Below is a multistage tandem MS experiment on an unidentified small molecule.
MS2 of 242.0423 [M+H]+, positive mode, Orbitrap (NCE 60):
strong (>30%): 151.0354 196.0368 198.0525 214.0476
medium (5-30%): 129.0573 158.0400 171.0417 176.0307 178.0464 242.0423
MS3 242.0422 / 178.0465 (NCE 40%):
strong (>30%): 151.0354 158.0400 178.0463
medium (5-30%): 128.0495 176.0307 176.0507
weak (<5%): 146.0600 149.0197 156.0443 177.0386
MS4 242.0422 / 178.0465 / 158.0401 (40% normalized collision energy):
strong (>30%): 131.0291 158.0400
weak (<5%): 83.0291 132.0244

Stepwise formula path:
C11H7F3NO2+, minus CHFO2 gives C10H6F2N+, minus FH gives C10H5FN+
Formula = C11H6F3NO2
Smiles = O=C(O)c1cncc2c(C(F)(F)F)cccc12
